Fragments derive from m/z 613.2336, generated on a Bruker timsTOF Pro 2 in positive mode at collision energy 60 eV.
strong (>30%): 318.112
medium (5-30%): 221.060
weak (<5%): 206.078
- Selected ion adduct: [2M+Na]+
- Which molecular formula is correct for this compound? C15H18FNO4
- Resolved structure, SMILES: O=C(O)C1CCCN1C(=O)CCCOc1cccc(F)c1
